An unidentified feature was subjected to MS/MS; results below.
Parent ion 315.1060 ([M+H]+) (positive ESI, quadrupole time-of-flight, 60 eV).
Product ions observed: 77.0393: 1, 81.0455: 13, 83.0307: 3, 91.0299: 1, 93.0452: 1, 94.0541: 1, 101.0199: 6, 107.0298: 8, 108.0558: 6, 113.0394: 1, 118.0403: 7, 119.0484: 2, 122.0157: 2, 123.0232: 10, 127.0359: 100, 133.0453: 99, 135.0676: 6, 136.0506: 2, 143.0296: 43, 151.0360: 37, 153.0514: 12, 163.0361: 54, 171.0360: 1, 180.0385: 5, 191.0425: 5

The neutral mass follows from [M+H]+ as 315.1060 - 1.0073 = 314.0987 Da.
At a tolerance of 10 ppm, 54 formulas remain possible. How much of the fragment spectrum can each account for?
C13H13F3N4O2 -1.1 ppm, 92%
C8H14ClF3N8 +1.7 ppm, 89%
C16H12F2N4O +2.6 ppm, 95%
The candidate C16H12F2N4O wins on explained fragment intensity; error +2.6 ppm, RDBE 12.
So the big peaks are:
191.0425 C10H5F2N2+, loss of C6H8N2O
153.0514 C9H7F2+, loss of C7H6N4O
151.0360 C9H5F2+, loss of C7H8N4O
133.0453 C9H6F+, loss of C7H7FN4O
127.0359 C7H5F2+, loss of C9H8N4O
Each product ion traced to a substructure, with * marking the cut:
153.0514 *C1CC1c1ccc(F)cc1F
151.0360 *C1CC1c1ccc(F)cc1F
127.0359 *C(*)c1ccc(F)cc1F
Best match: Cc1cncnc1-c1noc(C2CC2c2ccc(F)cc2F)n1 [C16H12F2N4O]
